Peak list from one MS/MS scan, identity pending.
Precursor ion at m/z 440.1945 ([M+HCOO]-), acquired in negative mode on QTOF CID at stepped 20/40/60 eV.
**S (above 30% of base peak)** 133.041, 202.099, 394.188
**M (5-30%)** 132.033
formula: C21H25N5O3
smiles: CC(C)Oc1ccc(CNC(=O)N2CCN(c3nc4ccccc4o3)CC2)cn1
name: 4-(1,3-benzoxazol-2-yl)-N-{[6-(propan-2-yloxy)pyridin-3-yl]methyl}piperazine-1-carboxamide
